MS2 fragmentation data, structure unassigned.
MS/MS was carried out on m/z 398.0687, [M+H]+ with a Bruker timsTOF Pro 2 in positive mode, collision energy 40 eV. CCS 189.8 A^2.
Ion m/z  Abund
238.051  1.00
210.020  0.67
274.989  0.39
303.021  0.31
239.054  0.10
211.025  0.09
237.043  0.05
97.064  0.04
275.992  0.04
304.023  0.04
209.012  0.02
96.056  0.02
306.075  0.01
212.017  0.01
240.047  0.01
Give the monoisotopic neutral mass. 397.0612. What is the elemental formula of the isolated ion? C15H17ClN5O4S+. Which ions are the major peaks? 303.021 C11H12ClN2O4S+; 274.989 C9H8ClN2O4S+; 237.043 C11H10ClN2O2+. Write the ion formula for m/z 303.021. C11H12ClN2O4S+. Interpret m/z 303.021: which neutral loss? C4H5N3. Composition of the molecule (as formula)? C15H16ClN5O4S. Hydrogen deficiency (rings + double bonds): 10. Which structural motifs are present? ester, aniline nitrogen, sulfonamide, pyridine, pyrazole, aryl chloride. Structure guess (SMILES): c1nc2c(Cl)c(C(=O)OCC)n(C)c2cc1S(=O)(=O)Nc1ccnn1C.
